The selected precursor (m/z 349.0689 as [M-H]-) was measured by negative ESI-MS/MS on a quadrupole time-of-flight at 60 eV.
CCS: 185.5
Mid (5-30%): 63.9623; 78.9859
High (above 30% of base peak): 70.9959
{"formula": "C16H18N2O3S2", "rdbe": "9", "smiles": "S1(=O)(=O)CCC(C)(NC(=O)c2sc(-c3ccccc3)nc2C)C1"}
